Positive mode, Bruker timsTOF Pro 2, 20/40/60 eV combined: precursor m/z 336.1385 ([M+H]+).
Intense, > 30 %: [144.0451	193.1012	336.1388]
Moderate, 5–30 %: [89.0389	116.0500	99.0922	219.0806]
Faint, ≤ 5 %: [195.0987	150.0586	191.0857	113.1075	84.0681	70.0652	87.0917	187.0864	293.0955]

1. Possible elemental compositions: C16H21N3O3S (+2.6 ppm), C17H14FN7 (+5.2 ppm), C16H18FN3O4 (+9.2 ppm); 59 CHNOPSFCl formulas within 10 ppm
2. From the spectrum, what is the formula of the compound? C16H21N3O3S
3. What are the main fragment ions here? 150.0586 C5H12NO2S+, 144.0451 C9H6NO+, 116.0500 C8H6N+, 99.0922 C5H11N2+
4. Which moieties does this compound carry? amide, sulfone, tertiary amine, benzene ring, indole, piperazine
5. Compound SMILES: CS(=O)(=O)CCN1CCN(C(=O)c2cc3ccccc3[nH]2)CC1
